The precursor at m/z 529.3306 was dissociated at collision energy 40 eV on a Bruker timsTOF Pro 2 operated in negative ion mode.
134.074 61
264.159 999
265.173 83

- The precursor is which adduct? [2M-H]-
- MolecularFormula: C15H23NO3
- For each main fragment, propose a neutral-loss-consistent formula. 264.159 C15H22NO3-, 134.074 C9H10O-
- Can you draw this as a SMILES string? CC(C)=CC1C(C(=O)NC2CC(C(=O)O)C2)C1(C)C
